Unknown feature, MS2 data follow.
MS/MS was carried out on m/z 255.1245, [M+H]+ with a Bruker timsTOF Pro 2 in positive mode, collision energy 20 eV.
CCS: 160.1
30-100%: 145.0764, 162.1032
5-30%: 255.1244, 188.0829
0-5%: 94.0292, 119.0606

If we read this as [M+H]+, the neutral should be 255.1245 - 1.0073 = 254.1172 Da.
Of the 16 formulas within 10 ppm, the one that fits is C14H14N4O (+1.8 ppm, RDBE 10).
MS2 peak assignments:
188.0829 C10H10N3O+, loss of C4H5N
162.1032 C9H12N3+, loss of C5H3NO
145.0764 C9H9N2+, loss of C5H6N2O
94.0292 C5H4NO+, loss of C9H11N3
Substructures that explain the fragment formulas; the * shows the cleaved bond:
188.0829 *C(=O)NC(C)c1nc2ccccc2[nH]1
162.1032 *NC(C)c1nc2ccccc2[nH]1
145.0764 *C(C)c1nc2ccccc2[nH]1
94.0292 *C(=O)c1ccc[nH]1
The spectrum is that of N-[1-(1H-1,3-benzodiazol-2-yl)ethyl]-1H-pyrrole-2-carboxamide, C14H14N4O, SMILES CC(NC(=O)c1ccc[nH]1)c1nc2ccccc2[nH]1.
